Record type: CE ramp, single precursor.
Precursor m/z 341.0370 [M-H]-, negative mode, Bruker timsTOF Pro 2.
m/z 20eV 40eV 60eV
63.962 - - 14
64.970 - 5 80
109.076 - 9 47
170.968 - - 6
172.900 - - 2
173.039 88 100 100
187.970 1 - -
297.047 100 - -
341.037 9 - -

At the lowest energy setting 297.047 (C13H14ClN2O2S-) is the base peak; at the highest, 173.039 (C6H9N2O2S-) is.
fragments: 297.047 C13H14ClN2O2S-; 173.039 C6H9N2O2S-; 109.076 C6H9N2-; 64.970 HO2S-; 63.962 O2S-
formula: C14H15ClN2O4S
smiles: c1(C(=O)O)cc(S(=O)(=O)N2CCCC(C#N)C2)cc(Cl)c1C
